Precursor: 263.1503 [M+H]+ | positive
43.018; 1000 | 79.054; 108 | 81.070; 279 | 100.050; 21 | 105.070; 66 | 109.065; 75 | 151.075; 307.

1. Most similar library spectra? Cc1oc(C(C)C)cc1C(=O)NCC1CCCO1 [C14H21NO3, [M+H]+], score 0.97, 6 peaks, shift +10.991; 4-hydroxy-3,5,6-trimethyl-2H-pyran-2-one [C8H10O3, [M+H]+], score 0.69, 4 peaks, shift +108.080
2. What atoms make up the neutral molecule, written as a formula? C13H18N4O2
3. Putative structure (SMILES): c1(CN(C)C(=O)c2cc(C(C)C)oc2C)ncn[nH]1
4. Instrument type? Orbitrap ID-X
5. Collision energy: NCE 60%
